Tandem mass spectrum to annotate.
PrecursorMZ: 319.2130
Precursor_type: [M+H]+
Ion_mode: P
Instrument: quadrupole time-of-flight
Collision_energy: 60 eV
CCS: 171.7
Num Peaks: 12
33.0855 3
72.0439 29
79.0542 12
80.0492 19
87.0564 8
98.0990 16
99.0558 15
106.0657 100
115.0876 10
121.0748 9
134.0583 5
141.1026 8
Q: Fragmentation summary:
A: 115.0876 C5H11N2O+, 106.0657 C7H8N+, 99.0558 C4H7N2O+, 98.0990 C6H12N+, 87.0564 C3H7N2O+, 80.0492 C5H6N+, 79.0542 C6H7+, 72.0439 C3H6NO+
Q: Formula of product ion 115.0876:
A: C5H11N2O+
Q: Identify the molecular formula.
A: C17H26N4O2
Q: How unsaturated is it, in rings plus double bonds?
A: 7
Q: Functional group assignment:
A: amide, urea, pyridine, piperazine
Q: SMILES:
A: CN(C)C(=O)N1CCN(C(=O)CCc2ccncc2)C(C)(C)C1
